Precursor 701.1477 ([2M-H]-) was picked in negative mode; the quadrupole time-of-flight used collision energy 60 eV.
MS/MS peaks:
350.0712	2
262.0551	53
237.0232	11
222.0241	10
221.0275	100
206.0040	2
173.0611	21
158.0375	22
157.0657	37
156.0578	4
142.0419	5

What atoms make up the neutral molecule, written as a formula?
C16H17NO6S
Determine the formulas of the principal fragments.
262.0551 C13H12NO3S-; 222.0241 C10H8NO3S-; 221.0275 C11H9O3S-; 157.0657 C11H9O-; 156.0578 C11H8O-
Translate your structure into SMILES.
N1(S(=O)(=O)c2ccc(OC)c3ccccc23)CCOCC1C(=O)O
Give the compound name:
4-[(4-methoxynaphthalen-1-yl)sulfonyl]morpholine-3-carboxylic acid
